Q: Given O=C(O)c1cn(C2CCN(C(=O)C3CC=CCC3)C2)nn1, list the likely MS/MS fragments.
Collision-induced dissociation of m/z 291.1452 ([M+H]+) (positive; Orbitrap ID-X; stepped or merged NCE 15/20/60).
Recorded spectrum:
(53.0384, 5) C4H5+ / (68.0492, 7) C4H6N+ / (70.0649, 77) C4H8N+ / (79.0539, 30) C6H7+ / (81.0696, 75) C6H9+ / (96.0441, 7) C5H6NO+ / (139.0977, 100) C6H11N4+ / (178.1226, 10) C11H16NO+ / (179.1305, 10) C11H17NO+ / (219.1494, 13) / (247.1556, 57) C13H19N4O+ / (291.1456, 9) C14H19N4O3+
